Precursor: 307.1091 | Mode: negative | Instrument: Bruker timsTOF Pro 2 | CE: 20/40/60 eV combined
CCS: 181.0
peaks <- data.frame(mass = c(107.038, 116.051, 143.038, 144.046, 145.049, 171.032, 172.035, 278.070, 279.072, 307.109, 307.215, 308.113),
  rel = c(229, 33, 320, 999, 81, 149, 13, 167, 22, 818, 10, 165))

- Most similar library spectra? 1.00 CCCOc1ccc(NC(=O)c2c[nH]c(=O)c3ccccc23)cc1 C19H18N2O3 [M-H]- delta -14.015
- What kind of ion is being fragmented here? [M-H]-
- Elemental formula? C18H16N2O3
- Fragment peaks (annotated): 278.070 C16H10N2O3-; 171.032 C10H5NO2-; 144.046 C9H6NO-; 143.038 C9H5NO-; 116.051 C8H6N-; 107.038 C6H5NO-
- Give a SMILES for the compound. CCOc1ccc(NC(=O)c2c[nH]c(=O)c3ccccc23)cc1
- Which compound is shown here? N-(4-ethoxyphenyl)-1-oxo-1,2-dihydroisoquinoline-4-carboxamide
